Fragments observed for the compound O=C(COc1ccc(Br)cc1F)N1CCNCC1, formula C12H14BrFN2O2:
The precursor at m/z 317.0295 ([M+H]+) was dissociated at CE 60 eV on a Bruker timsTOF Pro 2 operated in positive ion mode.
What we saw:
Tall: 68.051 85.077 94.022 96.038 172.941. Medium: 83.061 84.046 85.053 85.090 87.092 92.051 111.070 125.037 146.061 154.947 154.950 164.055 169.937 172.948 202.954.
CCS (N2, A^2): 167.0
